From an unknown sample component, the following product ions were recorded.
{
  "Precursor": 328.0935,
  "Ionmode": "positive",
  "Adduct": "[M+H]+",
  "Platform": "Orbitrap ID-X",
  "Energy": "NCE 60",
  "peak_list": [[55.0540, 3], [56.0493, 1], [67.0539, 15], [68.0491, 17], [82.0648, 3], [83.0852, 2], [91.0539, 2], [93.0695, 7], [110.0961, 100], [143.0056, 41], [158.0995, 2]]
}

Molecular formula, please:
C16H19ClFNOS
Putative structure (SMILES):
CSC1CC2CCC(C1)N2C(=O)Cc1c(F)cccc1Cl
